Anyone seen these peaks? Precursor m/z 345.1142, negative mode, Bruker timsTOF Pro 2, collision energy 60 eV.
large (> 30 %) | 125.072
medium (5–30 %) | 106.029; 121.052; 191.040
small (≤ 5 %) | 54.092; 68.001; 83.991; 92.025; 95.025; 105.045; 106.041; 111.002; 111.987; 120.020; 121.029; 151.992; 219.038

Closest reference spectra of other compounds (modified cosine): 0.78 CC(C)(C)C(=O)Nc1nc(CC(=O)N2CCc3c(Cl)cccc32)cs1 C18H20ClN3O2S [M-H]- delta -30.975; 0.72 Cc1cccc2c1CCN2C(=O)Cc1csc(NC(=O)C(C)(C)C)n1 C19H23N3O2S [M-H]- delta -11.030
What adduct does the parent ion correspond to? [M-H]-
How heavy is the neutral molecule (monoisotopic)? 346.1212
Best-fit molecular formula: C15H18N6O2S
Inferred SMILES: c1(-c2noc(Cc3csc(NC(=O)C(C)(C)C)n3)n2)ccnn1C
State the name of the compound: 2,2-dimethyl-N-(4-{[3-(1-methyl-1H-pyrazol-5-yl)-1,2,4-oxadiazol-5-yl]methyl}-1,3-thiazol-2-yl)propanamide
